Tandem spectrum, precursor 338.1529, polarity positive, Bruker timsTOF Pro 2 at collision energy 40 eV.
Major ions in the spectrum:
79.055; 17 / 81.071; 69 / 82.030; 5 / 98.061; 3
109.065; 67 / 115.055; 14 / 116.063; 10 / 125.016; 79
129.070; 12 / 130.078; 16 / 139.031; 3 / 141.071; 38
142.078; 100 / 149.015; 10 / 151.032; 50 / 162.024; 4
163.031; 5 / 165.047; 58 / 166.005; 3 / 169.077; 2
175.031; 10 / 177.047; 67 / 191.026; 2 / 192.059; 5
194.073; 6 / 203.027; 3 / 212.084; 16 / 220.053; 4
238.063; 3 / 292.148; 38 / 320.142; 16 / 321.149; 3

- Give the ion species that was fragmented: [M+H]+
- What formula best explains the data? C18H24ClNO3
- Resolved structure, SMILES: O=C(N1CC(CO)C(c2ccc(Cl)cc2)C1)C1(O)CCCCC1
